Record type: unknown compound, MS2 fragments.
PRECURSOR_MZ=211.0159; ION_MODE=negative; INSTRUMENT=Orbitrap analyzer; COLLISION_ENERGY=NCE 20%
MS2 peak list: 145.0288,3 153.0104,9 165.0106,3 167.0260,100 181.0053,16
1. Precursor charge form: [M-H]-
2. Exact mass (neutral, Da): 212.0240
3. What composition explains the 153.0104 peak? C8H6ClO-
4. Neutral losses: CH2O (formaldehyde) to 181.0053; CO2 (carbon dioxide) to 167.0260
5. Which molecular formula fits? C10H9ClO3
6. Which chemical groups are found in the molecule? carboxylic acid; benzene ring; aryl chloride
7. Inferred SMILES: C1CC(C(=O)O)c2cc(Cl)ccc2O1
